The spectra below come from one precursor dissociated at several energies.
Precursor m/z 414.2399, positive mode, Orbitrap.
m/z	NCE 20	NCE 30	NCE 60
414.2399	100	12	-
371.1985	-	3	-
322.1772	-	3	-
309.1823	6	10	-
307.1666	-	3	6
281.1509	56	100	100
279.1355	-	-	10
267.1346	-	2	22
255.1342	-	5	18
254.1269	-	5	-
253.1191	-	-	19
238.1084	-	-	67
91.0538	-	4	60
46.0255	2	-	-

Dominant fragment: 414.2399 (C24H28N7+) at low energy, 281.1509 (C15H17N6+) at high energy.
1. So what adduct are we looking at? [M+H]+
2. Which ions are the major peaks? 281.1509 C15H17N6+; 279.1355 C15H15N6+; 267.1346 C14H15N6+; 255.1342 C13H15N6+; 253.1191 C13H13N6+; 238.1084 C13H12N5+; 91.0538 C7H7+
3. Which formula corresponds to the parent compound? C24H27N7
4. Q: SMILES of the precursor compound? Cc1ccc(Nc2nc(N3CCN(Cc4ccccc4)CC3)nc3c2cnn3C)cc1
